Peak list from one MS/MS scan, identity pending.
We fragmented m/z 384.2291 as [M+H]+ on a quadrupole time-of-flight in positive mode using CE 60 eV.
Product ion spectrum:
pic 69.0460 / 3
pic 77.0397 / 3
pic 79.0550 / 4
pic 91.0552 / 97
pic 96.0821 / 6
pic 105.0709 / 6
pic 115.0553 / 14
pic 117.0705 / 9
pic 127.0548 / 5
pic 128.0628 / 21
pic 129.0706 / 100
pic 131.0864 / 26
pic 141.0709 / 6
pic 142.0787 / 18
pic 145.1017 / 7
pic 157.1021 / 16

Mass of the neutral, [M+H]+ basis: 384.2291 - 1.0073 = 383.2218 Da
Taking C22H29N3O3 from the 48 candidates at 10 ppm (+2.4 ppm error, RDBE 10).
Identify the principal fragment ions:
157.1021 C12H13+, loss of C10H17N3O3
145.1017 C11H13+, loss of C11H17N3O3
142.0787 C11H10+, loss of C11H20N3O3
131.0864 C10H11+, loss of C12H19N3O3
129.0706 C10H9+, loss of C12H21N3O3
128.0628 C10H8+, loss of C12H22N3O3
117.0705 C9H9+, loss of C13H21N3O3
115.0553 C9H7+, loss of C13H23N3O3
91.0552 C7H7+, loss of C15H23N3O3; benzyl/tropylium
Substructures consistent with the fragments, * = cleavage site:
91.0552 *Cc1ccccc1
The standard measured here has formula C22H29N3O3 and structure O=C(NC1CC(Cn2ccnc2)CC1O)C1(Cc2ccccc2)CCOCC1.
